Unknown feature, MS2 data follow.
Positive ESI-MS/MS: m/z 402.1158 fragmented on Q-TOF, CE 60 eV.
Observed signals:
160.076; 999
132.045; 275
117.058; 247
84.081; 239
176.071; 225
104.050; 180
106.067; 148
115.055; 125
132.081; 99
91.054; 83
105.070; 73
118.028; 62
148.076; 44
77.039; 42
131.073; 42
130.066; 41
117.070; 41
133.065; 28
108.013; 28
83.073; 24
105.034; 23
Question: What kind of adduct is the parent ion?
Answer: [M+H]+
Question: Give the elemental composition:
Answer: C16H23N3O5S2
Question: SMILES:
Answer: CS(=O)(=O)N1CCC(NS(=O)(=O)c2ccc(N3CCCC3=O)cc2)CC1
